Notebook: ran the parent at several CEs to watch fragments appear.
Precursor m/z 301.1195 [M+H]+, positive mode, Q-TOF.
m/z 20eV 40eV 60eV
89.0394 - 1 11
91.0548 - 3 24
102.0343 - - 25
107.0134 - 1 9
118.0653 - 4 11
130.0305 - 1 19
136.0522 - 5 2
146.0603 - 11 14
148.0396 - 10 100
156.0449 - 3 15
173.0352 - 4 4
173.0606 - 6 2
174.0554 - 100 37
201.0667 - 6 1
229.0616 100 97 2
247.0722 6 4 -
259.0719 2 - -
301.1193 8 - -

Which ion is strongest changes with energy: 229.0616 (C12H9N2O3+) at the low end, 148.0396 (C8H6NO2+) at the high end.
{"fragments": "229.0616 C12H9N2O3+; 156.0449 C10H6NO+; 148.0396 C8H6NO2+; 91.0548 C7H7+; 89.0394 C7H5+", "formula": "C16H16N2O4", "smiles": "O=C(OCC1CC1)c1cc(-c2ccc3c(c2)OCCO3)n[nH]1"}
